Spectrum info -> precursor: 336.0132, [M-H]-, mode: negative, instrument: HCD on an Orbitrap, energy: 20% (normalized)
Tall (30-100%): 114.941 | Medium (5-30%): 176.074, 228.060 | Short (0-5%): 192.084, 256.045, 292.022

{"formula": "C12H16ClNO4S2", "smiles": "CC1CC(C)CN(S(=O)(=O)c2cc(C(=O)O)c(Cl)s2)C1"}
